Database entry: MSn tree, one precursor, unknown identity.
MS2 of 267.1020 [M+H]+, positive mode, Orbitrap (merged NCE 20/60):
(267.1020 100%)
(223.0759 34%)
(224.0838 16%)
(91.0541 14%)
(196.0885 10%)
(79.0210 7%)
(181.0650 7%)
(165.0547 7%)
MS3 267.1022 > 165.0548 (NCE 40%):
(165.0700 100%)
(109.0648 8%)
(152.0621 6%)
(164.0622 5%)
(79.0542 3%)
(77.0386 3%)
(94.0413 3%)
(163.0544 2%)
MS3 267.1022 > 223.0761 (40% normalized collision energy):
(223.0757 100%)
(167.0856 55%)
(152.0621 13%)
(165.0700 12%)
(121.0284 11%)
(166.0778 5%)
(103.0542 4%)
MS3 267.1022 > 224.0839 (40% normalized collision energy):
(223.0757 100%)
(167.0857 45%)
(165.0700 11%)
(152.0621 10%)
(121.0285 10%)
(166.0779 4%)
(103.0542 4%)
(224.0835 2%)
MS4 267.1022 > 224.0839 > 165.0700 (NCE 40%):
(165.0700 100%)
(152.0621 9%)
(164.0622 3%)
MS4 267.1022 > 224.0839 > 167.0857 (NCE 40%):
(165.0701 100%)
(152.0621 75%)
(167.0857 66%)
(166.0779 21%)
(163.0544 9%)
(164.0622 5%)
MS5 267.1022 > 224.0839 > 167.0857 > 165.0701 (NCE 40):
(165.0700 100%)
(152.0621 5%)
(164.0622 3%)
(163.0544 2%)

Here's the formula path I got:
C17H15O3+ -(C2H4O)-> C15H11O2+
C17H15O3+ -(C2H3O)-> C15H12O2+
Formula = C17H14O3
Name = 5-Methyl-7-methoxyisoflavone
Smiles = c1oc2cc(OC)cc(C)c2c(=O)c1-c1ccccc1
